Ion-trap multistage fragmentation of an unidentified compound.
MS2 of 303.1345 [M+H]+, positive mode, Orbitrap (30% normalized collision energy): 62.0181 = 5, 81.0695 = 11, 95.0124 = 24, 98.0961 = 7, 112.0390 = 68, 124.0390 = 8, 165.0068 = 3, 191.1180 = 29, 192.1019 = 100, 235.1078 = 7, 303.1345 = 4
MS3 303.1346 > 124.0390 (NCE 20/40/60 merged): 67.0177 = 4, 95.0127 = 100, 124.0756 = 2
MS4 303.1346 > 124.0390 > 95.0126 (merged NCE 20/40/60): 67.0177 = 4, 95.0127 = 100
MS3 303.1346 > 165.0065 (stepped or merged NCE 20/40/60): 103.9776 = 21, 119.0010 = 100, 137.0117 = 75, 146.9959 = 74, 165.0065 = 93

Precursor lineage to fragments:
C16H19N2O4+ -(C10H13NO2)-> C6H6NO2+ -(CH3N)-> C5H3O2+
formula: C16H18N2O4
smiles: O=C(NC1CCCCC1NC(=O)c1ccco1)c1ccco1
name: N-[2-(2-furoylamino)cyclohexyl]-2-furamide
